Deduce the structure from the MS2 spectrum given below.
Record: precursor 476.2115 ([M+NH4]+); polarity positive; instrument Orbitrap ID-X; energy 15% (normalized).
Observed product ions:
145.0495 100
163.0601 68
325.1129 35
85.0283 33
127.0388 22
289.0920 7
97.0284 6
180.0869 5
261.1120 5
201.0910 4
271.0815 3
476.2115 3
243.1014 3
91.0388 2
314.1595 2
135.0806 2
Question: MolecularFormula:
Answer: C21H30O11
Question: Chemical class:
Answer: Organic oxygen compounds > Organooxygen compounds > Carbohydrates and carbohydrate conjugates
Question: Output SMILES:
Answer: C=CCc1ccc(OC2OC(COC3OC(CO)C(O)C(O)C3O)C(O)C(O)C2O)cc1
